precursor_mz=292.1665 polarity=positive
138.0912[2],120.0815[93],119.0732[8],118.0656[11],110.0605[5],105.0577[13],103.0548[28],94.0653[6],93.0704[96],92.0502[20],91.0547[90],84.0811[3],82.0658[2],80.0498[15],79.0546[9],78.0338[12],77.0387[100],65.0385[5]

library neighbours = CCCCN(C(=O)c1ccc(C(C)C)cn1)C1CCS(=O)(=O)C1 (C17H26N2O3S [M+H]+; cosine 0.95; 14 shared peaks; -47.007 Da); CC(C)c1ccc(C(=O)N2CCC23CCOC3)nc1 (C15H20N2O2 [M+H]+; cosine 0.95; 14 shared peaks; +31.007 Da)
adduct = [M+H]+
candidate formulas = C12H22FN3O4 (-0.7 ppm), C15H21N3O3 (+3.2 ppm), C8H18FN9O2 (+8.5 ppm), C10H19F2N7O (-9.2 ppm); 15 CHNOPSFCl formulas within 10 ppm
formula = C15H21N3O3
fragments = 120.0815 C8H10N+; 103.0548 C8H7+; 91.0547 C7H7+
smiles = CC(C)c1ccc(C(=O)N2CCCC(O)(C(N)=O)C2)nc1
instrument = Bruker timsTOF Pro 2
collision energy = 60 eV
ccs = 168.4
